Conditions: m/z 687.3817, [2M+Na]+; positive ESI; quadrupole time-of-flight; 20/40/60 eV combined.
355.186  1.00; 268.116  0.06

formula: C16H24N6O2
fragments: 355.186 C16H24N6NaO2+
rdbe: 8
